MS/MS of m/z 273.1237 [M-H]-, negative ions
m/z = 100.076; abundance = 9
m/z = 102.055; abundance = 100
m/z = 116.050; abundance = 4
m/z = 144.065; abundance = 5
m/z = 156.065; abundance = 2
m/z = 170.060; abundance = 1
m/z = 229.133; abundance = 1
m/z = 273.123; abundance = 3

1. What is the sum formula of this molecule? C15H18N2O3
2. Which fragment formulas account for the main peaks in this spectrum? 144.065 C6H10NO3-, 116.050 C8H6N-, 102.055 C4H8NO2-, 100.076 C5H10NO-
3. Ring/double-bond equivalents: 8
4. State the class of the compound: Carboxylic acids and derivatives / Amino acids, peptides, and analogues
5. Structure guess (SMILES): CCC(NC(=O)CCc1c[nH]c2ccccc12)C(=O)O
6. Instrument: Orbitrap ID-X
7. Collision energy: NCE 30
